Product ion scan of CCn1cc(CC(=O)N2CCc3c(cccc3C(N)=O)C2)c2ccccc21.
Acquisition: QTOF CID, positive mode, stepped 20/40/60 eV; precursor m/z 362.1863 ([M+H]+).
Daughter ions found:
   peak_mz  intensity assignment
  362.1865       0.21 C22H24N3O2+
  345.1610       0.04 C22H21N2O2+
  177.1033       0.12 C10H13N2O+
  160.0766       0.03  C10H10NO+
  158.0972       1.00   C11H12N+
  143.0740       0.05    C10H9N+
  130.0662       0.21     C9H8N+
  117.0697       0.08      C9H9+
  115.0551       0.03      C9H7+
